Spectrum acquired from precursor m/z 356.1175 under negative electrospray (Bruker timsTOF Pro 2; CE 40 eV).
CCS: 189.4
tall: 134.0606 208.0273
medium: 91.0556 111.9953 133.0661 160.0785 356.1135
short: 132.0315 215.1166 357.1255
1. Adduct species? [M-H]-
2. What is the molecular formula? C19H20ClN3O2
3. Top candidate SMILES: c1ccc(C(=O)NC2CCN(C(=O)c3ccncc3Cl)CC2)c(C)c1
